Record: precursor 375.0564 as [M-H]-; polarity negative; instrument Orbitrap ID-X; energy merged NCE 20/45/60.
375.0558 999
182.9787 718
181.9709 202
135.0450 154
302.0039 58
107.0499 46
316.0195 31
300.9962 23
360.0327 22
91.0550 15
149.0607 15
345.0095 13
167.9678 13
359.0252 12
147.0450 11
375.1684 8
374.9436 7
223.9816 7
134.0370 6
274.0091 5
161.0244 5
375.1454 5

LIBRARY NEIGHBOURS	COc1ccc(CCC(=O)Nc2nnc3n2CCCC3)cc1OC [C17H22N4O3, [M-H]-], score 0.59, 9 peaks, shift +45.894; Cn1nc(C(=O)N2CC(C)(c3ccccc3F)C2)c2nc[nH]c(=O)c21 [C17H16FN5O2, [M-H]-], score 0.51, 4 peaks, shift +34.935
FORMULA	C18H17ClN2O3S
GROUPS	amide; methoxy; benzene ring; thiazole; aryl chloride
SMILES	COc1ccc(CCC(=O)Nc2nc3ccc(Cl)cc3s2)cc1OC
